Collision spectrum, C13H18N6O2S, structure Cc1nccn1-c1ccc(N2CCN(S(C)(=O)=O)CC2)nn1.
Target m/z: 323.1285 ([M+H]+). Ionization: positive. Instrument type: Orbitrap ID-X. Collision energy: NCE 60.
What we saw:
56.0494 25; 83.0602 13; 119.0601 4; 134.0710 100; 135.0788 7; 188.0929 9; 202.1086 15; 243.1352 7
